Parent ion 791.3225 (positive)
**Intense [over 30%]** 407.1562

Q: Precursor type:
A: [2M+Na]+
Q: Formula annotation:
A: C19H23F3N2O3
Q: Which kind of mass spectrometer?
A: Bruker timsTOF Pro 2
Q: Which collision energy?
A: 20/40/60 eV combined
Q: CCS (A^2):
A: 272.0
